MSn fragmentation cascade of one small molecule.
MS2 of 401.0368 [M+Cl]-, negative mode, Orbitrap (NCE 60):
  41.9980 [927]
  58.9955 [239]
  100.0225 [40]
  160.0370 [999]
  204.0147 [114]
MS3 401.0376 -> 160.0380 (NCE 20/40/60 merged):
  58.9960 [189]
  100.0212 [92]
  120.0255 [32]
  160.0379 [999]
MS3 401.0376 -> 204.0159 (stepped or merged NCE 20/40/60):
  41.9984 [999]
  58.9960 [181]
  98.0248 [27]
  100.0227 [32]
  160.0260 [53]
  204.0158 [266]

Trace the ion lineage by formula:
C14H17ClF3N2O2S2- -(C7H12ClNO2S2)-> C7H5F3N-
C14H17ClF3N2O2S2- -(C7H7ClF3N)-> C7H10NO2S2-
1. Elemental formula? C14H17F3N2O2S2
2. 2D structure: FC(F)(F)c1ccc(NC(=O)NCC2(O)CSCCSC2)cc1
